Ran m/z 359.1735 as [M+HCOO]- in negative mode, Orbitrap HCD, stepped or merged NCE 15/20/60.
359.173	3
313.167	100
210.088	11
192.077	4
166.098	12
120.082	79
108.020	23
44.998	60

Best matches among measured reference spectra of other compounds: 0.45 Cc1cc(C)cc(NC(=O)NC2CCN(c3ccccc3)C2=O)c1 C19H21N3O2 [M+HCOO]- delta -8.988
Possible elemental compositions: C12H25F3N4S (+0.3 ppm), C9H24ClFN8O (+2.3 ppm), C17H22N4O2 (+3.3 ppm), C13H27FO7 (+3.9 ppm), C17H30OS2 (+4.7 ppm); 13 CHNOPSFCl formulas within 5 ppm
Formula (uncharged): C17H22N4O2
Anyone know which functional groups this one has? urea; benzene ring; pyrazole
Canonical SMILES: Cc1ccc(NC(=O)Nc2cnn(C3CCOCC3)c2)cc1C
